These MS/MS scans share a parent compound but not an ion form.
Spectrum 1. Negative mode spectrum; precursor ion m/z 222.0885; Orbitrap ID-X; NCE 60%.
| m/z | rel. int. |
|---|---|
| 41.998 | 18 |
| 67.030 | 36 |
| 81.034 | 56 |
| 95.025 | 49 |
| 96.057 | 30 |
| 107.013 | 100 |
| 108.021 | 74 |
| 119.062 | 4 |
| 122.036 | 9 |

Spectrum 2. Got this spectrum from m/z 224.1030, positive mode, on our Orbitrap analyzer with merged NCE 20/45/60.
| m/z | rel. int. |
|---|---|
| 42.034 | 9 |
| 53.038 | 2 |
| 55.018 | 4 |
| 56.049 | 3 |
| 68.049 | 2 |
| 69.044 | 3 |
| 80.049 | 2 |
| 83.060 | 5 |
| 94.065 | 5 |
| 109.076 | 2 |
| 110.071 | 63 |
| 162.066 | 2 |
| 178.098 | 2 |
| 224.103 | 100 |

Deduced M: 223.0958 from 222.0885 as [M-H]-, 223.0957 from 224.1030 as [M+H]+.
{"formula": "C10H13N3O3", "fragments": "from the [M-H]- precursor, 108.021 C4H2N3O-, 107.013 C4HN3O-, 96.057 C4H6N3-, 81.034 C5H5O-, 67.030 C3H3N2-", "smiles": "Cn1cc(N2CC(C(=O)O)CCC2=O)cn1"}
